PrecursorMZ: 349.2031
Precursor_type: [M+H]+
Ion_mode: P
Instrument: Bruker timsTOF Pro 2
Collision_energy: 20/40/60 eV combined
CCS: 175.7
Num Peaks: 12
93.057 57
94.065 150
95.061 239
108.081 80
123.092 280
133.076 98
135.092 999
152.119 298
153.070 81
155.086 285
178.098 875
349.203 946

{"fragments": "178.098 C9H12N3O+, 155.086 C12H11+, 152.119 C8H14N3+, 135.092 C8H11N2+, 123.092 C7H11N2+", "formula": "C21H24N4O", "groups": "urea, benzene ring, pyrrolidine, pyrazole", "smiles": "Cn1cc(C2CCN(C(=O)NCCc3ccc4ccccc4c3)C2)cn1"}
